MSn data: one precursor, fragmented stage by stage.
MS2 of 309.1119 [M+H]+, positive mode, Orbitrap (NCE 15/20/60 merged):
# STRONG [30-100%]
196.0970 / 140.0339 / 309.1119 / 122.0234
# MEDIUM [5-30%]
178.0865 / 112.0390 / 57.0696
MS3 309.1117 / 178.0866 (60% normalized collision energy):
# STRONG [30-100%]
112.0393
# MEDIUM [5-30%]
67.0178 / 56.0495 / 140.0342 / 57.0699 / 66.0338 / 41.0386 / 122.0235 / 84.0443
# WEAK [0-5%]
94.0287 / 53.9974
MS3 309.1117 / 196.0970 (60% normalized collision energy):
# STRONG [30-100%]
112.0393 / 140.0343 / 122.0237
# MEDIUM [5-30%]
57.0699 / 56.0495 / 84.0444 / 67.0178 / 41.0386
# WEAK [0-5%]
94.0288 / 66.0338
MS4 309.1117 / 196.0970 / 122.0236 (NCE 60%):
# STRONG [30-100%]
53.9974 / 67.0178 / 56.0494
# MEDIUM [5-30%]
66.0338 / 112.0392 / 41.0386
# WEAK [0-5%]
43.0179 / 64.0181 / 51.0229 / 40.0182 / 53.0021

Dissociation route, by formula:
C14H18ClN4O2+, minus C4H6ClN3 gives C10H12NO2+
Formula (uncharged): C14H17ClN4O2. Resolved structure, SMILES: c1(C)[nH]nc(NC(=O)c2cccn(CC(C)C)c2=O)c1Cl.
